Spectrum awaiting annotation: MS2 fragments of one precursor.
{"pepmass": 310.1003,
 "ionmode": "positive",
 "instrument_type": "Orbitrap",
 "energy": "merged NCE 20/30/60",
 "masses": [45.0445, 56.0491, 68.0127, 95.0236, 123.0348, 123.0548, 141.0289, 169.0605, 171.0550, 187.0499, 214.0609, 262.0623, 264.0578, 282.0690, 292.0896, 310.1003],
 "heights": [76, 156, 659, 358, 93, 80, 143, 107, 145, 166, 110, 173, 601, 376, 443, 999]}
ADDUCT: [M+H]+
NEUTRAL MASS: 309.0925
PRECURSOR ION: C14H14F2N3O3+
FRAGMENTS: 292.0896 C14H12F2N3O2+; 282.0690 C12H10F2N3O3+; 264.0578 C12H8F2N3O2+; 262.0623 C12H9FN3O3+; 95.0236 C4H3N2O+
NEUTRAL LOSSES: H2O (water) to 292.0896, C2H4 (ethylene) to 282.0690, C2H6O (ethanol) to 264.0578
FORMULA: C14H13F2N3O3
RDBE: 9
GROUPS: amide, benzene ring, pyrimidine
SMILES: CCOc1cc(C(=O)Nc2cccc(OC(F)F)c2)ncn1
NAME: N-[3-(difluoromethoxy)phenyl]-6-ethoxypyrimidine-4-carboxamide
